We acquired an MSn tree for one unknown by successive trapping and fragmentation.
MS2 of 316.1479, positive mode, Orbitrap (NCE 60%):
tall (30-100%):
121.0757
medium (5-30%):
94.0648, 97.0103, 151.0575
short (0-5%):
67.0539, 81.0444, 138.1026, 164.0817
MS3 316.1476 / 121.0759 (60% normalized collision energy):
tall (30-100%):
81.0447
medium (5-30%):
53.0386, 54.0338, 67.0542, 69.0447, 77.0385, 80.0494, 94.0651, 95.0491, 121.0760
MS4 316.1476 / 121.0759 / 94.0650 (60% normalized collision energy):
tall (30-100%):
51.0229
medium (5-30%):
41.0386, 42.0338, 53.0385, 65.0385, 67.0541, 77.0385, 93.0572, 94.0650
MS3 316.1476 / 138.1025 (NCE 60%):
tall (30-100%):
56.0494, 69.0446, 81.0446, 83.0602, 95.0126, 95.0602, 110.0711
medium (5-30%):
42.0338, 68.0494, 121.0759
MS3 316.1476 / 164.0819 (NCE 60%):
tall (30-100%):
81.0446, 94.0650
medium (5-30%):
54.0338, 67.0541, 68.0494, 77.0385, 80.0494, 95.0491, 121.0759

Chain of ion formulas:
C17H22N3OS+, minus C10H13NOS gives C7H9N2+, minus CHN gives C6H8N+
C17H22N3OS+, minus C10H10OS gives C7H12N3+
C17H22N3OS+, minus C9H12S gives C8H10N3O+
Q: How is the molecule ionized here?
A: [M+H]+
Q: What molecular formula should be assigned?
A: C17H21N3OS
Q: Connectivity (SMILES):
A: O=C(NC1CCn2nccc2C1)C1(c2cccs2)CCCC1
